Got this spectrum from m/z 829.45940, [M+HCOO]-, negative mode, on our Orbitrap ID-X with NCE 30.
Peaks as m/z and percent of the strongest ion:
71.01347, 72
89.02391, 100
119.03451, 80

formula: C41H68O14
precursor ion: C42H69O16-
fragments: 119.03451 C4H7O4-, 89.02391 C3H5O3-, 71.01347 C3H3O2-
groups: alcohol, glycoside, steroid-type tetracycle
name: Astragaloside IV
smiles: O1CC(O)C(O)C(O)C1OC1CCC23CC24CCC2(C)C(C5(C)CCC(C(C)(C)O)O5)C(O)CC2(C)C4CC(OC2OC(CO)C(O)C(O)C2O)C3C1(C)C
main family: Fabaceae
